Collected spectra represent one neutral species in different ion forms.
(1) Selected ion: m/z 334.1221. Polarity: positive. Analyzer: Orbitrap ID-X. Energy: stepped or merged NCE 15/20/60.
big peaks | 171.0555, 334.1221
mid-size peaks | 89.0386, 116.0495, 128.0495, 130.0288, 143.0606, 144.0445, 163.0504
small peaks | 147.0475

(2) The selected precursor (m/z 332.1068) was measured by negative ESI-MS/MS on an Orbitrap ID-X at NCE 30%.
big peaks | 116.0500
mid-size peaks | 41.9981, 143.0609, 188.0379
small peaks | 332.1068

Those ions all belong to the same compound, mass 333.1148 from 334.1221 as [M+H]+; 333.1141 from 332.1068 as [M-H]-.
{"formula": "C16H19N3O3S", "fragments": "from the [M+H]+ precursor, 171.0555 C10H7N2O+; 147.0475 C6H11O2S+; 143.0606 C9H7N2+; 128.0495 C9H6N+", "smiles": "O=C(NCC1CCCS(=O)(=O)C1)c1ccnn1-c1ccccc1"}
